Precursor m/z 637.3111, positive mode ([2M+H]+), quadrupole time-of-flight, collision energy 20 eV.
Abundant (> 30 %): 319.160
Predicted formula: C16H22N4OS
Exercise: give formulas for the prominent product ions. 319.160 C16H23N4OS+
